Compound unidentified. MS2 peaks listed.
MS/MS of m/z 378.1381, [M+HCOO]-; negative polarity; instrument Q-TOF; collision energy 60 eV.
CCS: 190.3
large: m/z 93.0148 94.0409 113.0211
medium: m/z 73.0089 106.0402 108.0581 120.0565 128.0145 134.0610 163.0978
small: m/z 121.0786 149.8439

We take [M+HCOO]-, so the intact neutral weighs 378.1381 - 44.9982 = 333.1399 Da.
Elemental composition C16H17F2N5O (-0.7 ppm, RDBE 10), picked from 46 formulas within 10 ppm.
Key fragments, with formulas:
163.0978 C8H11N4-, loss of C9H7F2NO3
120.0565 C6H6N3-, loss of C11H12F2N2O3
113.0211 C6H3F2-, loss of C11H15N5O3
94.0409 C4H4N3-, loss of C13H14F2N2O3
93.0148 C6H2F-, loss of C11H16FN5O3
Substructure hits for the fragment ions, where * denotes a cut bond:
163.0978 *N1CCN(c2cccnn2)CC1
113.0211 *c1cc(F)ccc1F
94.0409 *N(*)c1cccnn1
The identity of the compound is O=C(NCc1cc(F)ccc1F)N1CCN(c2cccnn2)CC1, formula C16H17F2N5O.
Remember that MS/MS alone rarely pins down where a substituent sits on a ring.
